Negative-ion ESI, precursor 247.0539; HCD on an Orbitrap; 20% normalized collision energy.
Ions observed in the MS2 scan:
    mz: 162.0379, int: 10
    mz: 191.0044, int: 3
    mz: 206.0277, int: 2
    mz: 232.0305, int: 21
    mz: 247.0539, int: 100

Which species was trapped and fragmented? [M-H]-. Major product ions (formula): 232.0305 C11H8N2O2S-. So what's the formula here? C12H12N2O2S. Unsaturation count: 8. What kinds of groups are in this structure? ketone, thioether, benzene ring, imidazole. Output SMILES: c1(C(=O)c2[nH]c(=O)[nH]c2C)ccc(SC)cc1. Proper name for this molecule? Enoximone.
